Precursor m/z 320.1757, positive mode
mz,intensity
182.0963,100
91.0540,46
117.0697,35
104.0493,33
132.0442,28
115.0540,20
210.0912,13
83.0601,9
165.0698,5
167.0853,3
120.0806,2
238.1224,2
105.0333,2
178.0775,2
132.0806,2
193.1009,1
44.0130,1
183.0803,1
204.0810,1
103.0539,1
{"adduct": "[M+H]+", "formula": "C20H21N3O", "groups": "amide; benzene ring; imidazole", "name": "Imidafenacin", "smiles": "Cc1nccn1CCC(C(N)=O)(c1ccccc1)c1ccccc1", "instrument": "Orbitrap ID-X", "collision_energy": "60% (normalized)"}
